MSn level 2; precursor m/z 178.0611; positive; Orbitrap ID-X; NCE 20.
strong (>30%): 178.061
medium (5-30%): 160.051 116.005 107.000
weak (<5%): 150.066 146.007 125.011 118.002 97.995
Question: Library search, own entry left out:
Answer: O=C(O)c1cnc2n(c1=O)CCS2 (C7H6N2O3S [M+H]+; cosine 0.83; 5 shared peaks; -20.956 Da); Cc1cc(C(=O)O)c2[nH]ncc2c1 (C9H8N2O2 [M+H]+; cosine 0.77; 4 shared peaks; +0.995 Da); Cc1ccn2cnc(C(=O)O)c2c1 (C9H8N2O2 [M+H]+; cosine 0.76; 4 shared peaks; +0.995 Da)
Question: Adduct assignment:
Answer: [M+H]+
Question: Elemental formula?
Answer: C8H7N3O2
Question: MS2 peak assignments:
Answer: 160.051 C8H6N3O+
Question: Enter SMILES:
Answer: Cc1c(C(=O)O)cnc2ccnn12
